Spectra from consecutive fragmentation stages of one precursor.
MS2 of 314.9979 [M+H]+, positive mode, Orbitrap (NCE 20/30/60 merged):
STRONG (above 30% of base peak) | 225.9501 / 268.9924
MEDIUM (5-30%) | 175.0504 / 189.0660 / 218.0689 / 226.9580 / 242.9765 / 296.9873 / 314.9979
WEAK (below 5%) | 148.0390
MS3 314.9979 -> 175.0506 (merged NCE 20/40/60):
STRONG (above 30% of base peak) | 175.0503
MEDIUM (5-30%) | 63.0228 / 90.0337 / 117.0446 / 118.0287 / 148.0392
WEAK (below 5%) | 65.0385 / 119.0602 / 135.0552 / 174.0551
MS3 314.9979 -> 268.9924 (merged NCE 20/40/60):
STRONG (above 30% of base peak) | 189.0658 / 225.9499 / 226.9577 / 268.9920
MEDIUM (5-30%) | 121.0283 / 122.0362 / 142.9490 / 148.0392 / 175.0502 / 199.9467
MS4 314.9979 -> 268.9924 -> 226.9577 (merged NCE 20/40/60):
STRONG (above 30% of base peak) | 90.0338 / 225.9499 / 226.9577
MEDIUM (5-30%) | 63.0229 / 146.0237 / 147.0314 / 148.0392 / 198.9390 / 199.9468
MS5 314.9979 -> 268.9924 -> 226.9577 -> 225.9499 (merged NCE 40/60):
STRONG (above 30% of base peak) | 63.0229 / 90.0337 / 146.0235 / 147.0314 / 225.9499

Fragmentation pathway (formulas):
C11H12BrN2O4+ -(C2H5BrO2)-> C9H7N2O2+
C11H12BrN2O4+ -(CH2O2)-> C10H10BrN2O2+ -(C2H4N)-> C8H6BrNO2+ -(H)-> C8H5BrNO2+
What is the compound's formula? C11H11BrN2O4. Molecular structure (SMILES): CC(O)C(=O)NN=Cc1cc2c(cc1Br)OCO2.
